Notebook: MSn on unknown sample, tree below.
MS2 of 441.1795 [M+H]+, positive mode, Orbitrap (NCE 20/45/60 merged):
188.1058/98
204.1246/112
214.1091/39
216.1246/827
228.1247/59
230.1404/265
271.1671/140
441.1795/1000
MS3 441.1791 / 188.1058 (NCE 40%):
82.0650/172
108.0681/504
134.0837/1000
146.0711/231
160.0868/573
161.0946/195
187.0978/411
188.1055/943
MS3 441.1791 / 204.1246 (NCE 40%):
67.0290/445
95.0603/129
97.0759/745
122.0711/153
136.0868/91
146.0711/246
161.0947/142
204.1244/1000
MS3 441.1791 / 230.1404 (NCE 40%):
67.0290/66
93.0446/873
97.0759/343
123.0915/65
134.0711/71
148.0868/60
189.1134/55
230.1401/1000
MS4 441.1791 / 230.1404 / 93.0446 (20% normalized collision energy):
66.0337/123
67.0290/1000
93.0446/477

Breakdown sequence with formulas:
C22H26ClN6O2+, minus C12H14ClN2O2 gives C10H12N4+
C22H26ClN6O2+, minus C12H12ClNO2 gives C10H14N5+
C22H26ClN6O2+, minus C10H10ClNO2 gives C12H16N5+, minus C7H11N3 gives C5H5N2+
1. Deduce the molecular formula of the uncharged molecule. C22H25ClN6O2
2. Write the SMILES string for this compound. Cc1cc(C)n(-c2cc(N3CCN(C(=O)COc4ccc(Cl)cc4)CC3)nc(C)n2)n1
